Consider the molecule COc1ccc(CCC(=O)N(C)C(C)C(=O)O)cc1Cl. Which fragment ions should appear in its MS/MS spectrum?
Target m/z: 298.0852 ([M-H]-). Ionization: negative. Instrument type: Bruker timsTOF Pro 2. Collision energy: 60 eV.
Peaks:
102.0551=100
110.0231=2
117.0347=4
153.0107=38
233.9985=6
Collision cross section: 172.7
